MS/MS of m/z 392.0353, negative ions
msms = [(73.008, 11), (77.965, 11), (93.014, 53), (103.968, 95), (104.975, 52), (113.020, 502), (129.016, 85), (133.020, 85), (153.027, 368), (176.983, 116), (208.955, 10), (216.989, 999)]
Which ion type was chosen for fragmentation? [M-H]-. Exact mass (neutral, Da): 393.0417. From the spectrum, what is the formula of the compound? C17H13F2N3O2S2. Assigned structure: O=S(=O)(Nc1nnc(C2(c3ccccc3)CC2)s1)c1ccc(F)c(F)c1. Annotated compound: 3,4-difluoro-N-[5-(1-phenylcyclopropyl)-1,3,4-thiadiazol-2-yl]benzene-1-sulfonamide. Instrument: Bruker timsTOF Pro 2. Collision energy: 60 eV. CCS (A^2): 187.1.
